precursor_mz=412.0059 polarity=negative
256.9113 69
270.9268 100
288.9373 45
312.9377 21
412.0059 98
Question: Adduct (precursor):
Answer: [M-H]-
Question: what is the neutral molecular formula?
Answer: C16H17BrClN3O3
Question: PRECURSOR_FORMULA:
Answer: C16H16BrClN3O3-
Question: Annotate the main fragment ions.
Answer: 312.9377 C11H7BrClN2O2-; 270.9268 C9H5BrClN2O-; 256.9113 C8H3BrClN2O-
Question: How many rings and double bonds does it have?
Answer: 9
Question: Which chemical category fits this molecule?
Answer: Organoheterocyclic compounds > Diazanaphthalenes > Benzodiazines
Question: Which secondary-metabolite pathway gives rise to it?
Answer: Alkaloids / Anthranilic acid alkaloids / Quinazoline alkaloids
Question: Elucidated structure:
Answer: O=C(CC1NCCCC1O)Cn1cnc2cc(Br)c(Cl)cc2c1=O
Question: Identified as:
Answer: Halofuginone
Question: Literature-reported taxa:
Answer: Hydrangea febrifuga
Question: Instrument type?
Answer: Orbitrap ID-X
Question: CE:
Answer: NCE 20%
